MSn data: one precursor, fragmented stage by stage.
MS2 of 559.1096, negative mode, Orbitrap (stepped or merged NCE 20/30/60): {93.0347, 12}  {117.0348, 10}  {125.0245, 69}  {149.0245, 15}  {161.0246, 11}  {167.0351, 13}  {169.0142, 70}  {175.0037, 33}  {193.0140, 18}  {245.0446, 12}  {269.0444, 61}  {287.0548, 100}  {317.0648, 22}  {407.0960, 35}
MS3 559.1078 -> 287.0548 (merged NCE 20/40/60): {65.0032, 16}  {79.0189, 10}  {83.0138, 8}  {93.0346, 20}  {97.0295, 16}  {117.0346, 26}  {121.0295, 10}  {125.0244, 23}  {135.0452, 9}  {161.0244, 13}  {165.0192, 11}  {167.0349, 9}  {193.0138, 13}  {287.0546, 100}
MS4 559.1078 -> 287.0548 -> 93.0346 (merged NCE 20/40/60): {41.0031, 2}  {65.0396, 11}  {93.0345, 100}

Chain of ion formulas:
C26H23O14- -(C11H12O8)-> C15H11O6- -(C9H6O5)-> C6H5O-
Q: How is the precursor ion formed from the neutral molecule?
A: [M-H]-
Q: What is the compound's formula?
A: C26H24O14
Q: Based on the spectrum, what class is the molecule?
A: Organooxygen compounds / Carbohydrates and carbohydrate conjugates
Q: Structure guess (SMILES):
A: c1c(C(=O)OC2C(c3c(O)cc(O)c(C(=O)c4ccc(O)cc4)c3O)OC(CO)C(O)C2O)cc(O)c(O)c1O
